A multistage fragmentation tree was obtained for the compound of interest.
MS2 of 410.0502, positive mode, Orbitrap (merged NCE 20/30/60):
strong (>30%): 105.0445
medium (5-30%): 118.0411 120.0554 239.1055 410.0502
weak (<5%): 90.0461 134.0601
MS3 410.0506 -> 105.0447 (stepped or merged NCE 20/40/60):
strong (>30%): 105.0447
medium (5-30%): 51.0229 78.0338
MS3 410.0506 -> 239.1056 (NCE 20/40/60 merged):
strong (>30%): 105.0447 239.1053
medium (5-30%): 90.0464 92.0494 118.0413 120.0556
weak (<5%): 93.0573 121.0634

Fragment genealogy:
C20H17BrN3O2+ -(C14H12BrNO2)-> C6H5N2+
Question: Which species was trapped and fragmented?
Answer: [M+H]+
Question: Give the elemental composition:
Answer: C20H16BrN3O2
Question: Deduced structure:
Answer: O=C(NN=Cc1ccncc1)c1ccc(COc2ccccc2Br)cc1
